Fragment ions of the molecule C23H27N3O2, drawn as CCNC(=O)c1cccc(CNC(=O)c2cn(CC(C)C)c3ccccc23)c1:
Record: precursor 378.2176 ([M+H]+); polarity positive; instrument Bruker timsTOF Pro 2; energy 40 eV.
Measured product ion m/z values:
|| m/z || Intensity ||
|| 91.055 || 7 ||
|| 118.066 || 21 ||
|| 119.050 || 35 ||
|| 144.045 || 14 ||
|| 172.113 || 11 ||
|| 174.128 || 14 ||
|| 200.108 || 100 ||
|| 333.160 || 13 ||
CCS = 200.6
